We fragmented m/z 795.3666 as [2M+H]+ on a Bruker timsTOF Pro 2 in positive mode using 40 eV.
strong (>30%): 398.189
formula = C22H24FN3O3
precursor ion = C44H49F2N6O6+
